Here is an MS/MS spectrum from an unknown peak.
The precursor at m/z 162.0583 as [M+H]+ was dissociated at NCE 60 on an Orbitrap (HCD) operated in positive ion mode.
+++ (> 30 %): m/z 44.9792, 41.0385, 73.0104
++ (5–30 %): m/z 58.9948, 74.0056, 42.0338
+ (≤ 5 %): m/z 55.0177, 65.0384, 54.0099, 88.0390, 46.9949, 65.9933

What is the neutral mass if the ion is [M+H]+? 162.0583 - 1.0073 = 161.0510 Da.
5 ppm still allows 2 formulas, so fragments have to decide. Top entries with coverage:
C6H11NO2S -0.2 ppm, 100%
C4H5F2N5 -1.7 ppm, 29%
Alternative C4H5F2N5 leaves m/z 44.9792 unexplained; C6H11NO2S annotates it as CHS+.
Given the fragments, C6H11NO2S is the most plausible formula (-0.2 ppm; RDBE 2).
Interpretation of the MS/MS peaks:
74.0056 C2H4NS+, loss of C4H8O2
73.0104 C3H5S+, loss of C3H7NO2
58.9948 C2H3S+, loss of C4H9NO2
44.9792 CHS+, loss of C5H11NO2
41.0385 C3H5+, loss of C3H7NO2S
NP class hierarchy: Amino acids and Peptides / Small peptides / Aminoacids
Natural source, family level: Amaryllidaceae
Our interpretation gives S-allyl-L-cysteine (C6H11NO2S): C=CCSCC(N)C(=O)O
